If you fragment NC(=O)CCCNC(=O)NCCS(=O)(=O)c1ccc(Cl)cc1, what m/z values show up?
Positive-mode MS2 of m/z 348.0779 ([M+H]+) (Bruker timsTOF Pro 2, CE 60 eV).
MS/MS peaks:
69.033|86 = C4H5O+
75.023|54 = C6H3+
86.060|999 = C4H8NO+
98.005|28
111.000|459 = C6H4Cl+
112.040|61 = C5H6NO2+
118.065|31
139.006|38
156.010|315
174.960|27 = C6H4ClO2S+
